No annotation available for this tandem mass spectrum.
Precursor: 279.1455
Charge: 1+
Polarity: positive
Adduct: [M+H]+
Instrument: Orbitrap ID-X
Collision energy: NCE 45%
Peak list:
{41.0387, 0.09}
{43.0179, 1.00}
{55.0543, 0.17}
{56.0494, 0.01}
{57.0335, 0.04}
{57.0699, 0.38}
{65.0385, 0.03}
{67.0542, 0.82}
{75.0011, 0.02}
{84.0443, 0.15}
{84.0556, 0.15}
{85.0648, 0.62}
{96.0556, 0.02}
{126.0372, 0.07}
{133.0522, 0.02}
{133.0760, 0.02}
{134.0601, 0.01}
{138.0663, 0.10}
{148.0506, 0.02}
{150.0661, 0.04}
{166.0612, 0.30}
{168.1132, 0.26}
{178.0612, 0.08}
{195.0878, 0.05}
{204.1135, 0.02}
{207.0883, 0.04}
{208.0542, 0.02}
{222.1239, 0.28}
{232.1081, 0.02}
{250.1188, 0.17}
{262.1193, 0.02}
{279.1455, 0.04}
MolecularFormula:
C13H18N4O3
Elucidated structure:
c1c(NC(=O)C2CNC(=O)C2)cnn1CC1CCCO1
